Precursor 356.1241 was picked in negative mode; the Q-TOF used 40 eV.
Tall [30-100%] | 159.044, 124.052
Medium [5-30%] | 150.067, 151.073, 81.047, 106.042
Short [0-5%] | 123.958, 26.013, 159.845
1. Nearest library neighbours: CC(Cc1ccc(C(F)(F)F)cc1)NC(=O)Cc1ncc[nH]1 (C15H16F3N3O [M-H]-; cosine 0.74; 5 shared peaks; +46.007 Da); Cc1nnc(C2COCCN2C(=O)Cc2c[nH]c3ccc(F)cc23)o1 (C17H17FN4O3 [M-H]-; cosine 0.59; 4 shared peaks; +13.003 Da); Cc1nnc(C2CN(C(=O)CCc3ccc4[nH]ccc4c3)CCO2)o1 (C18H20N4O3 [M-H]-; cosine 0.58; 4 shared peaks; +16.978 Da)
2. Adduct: [M+HCOO]-
3. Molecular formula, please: C15H16F3N3O
4. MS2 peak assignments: 159.044 C8H6F3-; 150.067 C7H8N3O-; 124.052 C5H6N3O-
5. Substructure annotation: amide; benzene ring; imidazole; trifluoromethyl
6. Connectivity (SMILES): CC(Cc1ccccc1C(F)(F)F)NC(=O)Cc1ncc[nH]1
7. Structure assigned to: 2-(1H-imidazol-2-yl)-N-{1-[2-(trifluoromethyl)phenyl]propan-2-yl}acetamide
